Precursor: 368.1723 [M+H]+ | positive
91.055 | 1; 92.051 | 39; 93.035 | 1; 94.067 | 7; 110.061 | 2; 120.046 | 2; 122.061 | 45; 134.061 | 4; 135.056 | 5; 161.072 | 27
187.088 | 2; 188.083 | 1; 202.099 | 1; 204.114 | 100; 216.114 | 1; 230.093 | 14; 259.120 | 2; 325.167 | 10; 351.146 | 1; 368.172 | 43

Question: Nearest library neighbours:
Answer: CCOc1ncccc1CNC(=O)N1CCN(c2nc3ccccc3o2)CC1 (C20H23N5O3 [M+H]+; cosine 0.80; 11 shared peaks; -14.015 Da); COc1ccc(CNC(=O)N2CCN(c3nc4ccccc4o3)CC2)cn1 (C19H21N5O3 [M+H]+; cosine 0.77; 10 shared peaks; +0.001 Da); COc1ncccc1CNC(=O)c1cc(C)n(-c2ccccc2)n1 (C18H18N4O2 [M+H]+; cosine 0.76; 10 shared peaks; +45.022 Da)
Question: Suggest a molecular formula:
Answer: C19H21N5O3
Question: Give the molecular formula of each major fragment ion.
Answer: 204.114 C11H14N3O+, 122.061 C7H8NO+, 92.051 C6H6N+
Question: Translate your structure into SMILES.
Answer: COc1ncccc1CNC(=O)N1CCN(c2nc3ccccc3o2)CC1
Question: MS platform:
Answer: Bruker timsTOF Pro 2
Question: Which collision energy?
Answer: 20/40/60 eV combined
Question: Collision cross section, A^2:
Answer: 178.1
